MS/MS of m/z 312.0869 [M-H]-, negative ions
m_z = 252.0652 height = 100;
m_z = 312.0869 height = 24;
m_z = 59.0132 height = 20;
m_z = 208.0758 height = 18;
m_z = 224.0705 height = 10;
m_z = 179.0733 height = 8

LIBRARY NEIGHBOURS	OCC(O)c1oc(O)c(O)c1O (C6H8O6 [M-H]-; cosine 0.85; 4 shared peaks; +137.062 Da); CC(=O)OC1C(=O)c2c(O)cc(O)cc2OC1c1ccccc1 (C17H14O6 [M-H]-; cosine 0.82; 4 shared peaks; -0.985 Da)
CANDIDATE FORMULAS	C9H19N3O7S (-0.6 ppm), C12H24ClNO2S2 (+1.5 ppm), C15H17F2NO2S (-2.0 ppm), C10H17F6NOS (+2.1 ppm), C17H15NO5 (-2.7 ppm); 25 CHNOPSFCl formulas within 5 ppm
FORMULA	C17H15NO5
FRAGMENTS	252.0652 C15H10NO3-, 208.0758 C14H10NO-, 59.0132 C2H3O2-
DIAGNOSTIC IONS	59.0132 = acetate or sugar cross-ring ion
SMILES	CC(=O)OCCc1c(C)c2c(=O)[nH]c3ccccc3c2oc1=O
INSTRUMENT	Orbitrap ID-X, MSn scans merged into one pseudo-MS2
COLLISION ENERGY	stepped or merged NCE 20/30/40/60
